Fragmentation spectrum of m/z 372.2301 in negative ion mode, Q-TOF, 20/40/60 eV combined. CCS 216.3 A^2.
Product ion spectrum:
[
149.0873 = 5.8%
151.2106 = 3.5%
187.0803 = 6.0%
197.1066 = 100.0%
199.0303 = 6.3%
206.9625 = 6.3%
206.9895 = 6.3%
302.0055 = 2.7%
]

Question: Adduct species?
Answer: [M-H]-
Question: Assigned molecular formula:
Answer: C21H31N3O3
Question: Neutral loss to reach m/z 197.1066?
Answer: C8H17NO3
Question: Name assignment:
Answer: 2-(2-cyclohexyl-1H-1,3-benzodiazol-1-yl)-N-(4-hydroxy-1-methoxy-2-methylbutan-2-yl)acetamide
Question: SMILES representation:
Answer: COCC(C)(CCO)NC(=O)Cn1c(C2CCCCC2)nc2ccccc21
